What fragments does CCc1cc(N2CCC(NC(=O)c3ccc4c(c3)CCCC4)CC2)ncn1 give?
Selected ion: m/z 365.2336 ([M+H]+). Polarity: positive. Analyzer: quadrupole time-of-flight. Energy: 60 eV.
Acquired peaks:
(91.055,518)
(103.054,28)
(107.061,26)
(109.076,28)
(115.055,60)
(116.062,164)
(121.064,45)
(123.079,27)
(124.087,54)
(129.070,140)
(131.086,446)
(136.088,657)
(150.104,21)
(159.081,999)
(162.103,42)
(190.134,74)
CCS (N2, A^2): 203.6
